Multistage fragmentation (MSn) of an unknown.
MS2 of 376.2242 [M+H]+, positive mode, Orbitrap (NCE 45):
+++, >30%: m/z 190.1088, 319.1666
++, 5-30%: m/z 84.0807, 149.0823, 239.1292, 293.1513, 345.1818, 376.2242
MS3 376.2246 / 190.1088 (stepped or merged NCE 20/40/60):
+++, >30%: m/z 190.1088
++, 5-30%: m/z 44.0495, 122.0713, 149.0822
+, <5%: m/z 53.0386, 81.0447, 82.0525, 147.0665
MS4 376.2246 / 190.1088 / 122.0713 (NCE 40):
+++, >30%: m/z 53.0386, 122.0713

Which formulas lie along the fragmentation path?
C21H26N7+, minus C12H14N2 gives C9H12N5+
1. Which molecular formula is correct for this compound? C21H25N7
2. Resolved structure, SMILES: c1c(Nc2cc(C)[nH]n2)nc(C=Cc2ccccc2)nc1N1CCN(C)CC1
